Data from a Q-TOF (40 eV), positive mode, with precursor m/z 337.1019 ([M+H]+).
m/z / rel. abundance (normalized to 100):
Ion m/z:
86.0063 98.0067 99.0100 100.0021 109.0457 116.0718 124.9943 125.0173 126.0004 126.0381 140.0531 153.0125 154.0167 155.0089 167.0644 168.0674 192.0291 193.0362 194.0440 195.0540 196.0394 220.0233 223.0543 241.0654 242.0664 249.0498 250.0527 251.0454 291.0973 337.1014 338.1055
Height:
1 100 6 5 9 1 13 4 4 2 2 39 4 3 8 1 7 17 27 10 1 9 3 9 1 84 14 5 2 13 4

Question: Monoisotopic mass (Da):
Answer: 336.0944
Question: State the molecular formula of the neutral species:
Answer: C16H17FN2O3S
Question: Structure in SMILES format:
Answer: CC(C)(CNC(=O)c1cnc(Cc2ccc(F)cc2)s1)C(=O)O
Question: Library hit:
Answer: 3-({2-[(4-fluorophenyl)methyl]-1,3-thiazol-5-yl}formamido)-2,2-dimethylpropanoic acid
